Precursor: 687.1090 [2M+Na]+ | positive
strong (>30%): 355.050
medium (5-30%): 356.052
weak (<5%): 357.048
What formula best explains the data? C13H17ClN2O4S
Instrument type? Bruker timsTOF Pro 2
Collision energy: 20 eV
Collision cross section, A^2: 251.5
